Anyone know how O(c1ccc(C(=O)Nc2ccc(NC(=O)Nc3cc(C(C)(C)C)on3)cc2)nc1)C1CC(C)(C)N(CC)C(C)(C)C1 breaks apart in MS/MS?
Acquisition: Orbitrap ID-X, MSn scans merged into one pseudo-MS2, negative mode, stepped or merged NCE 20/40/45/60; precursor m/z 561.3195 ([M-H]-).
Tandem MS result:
[93.022:0.87]
[121.017:0.25]
[227.069:1.00]
[252.041:0.42]
[272.127:0.32]
[395.243:0.22]
[421.223:0.35]
[561.318:0.79]
